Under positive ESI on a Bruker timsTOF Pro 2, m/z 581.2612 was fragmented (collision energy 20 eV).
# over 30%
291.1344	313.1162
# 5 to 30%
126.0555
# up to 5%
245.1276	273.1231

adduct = [2M+H]+
formula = C15H18N2O4
fragments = 291.1344 C15H19N2O4+, 273.1231 C15H17N2O3+, 245.1276 C14H17N2O2+, 126.0555 C6H8NO2+
smiles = O=C(CN1CCCC1=O)NC(Cc1ccccc1)C(=O)O
